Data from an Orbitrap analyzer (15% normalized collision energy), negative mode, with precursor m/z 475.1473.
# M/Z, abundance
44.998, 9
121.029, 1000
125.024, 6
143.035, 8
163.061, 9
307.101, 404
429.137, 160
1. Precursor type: [M+HCOO]-
2. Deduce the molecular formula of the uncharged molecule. C19H26O11
3. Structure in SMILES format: O=C(OCC1OC(OC2COC(CO)C(O)C2O)C(O)C(O)C1O)c1ccccc1
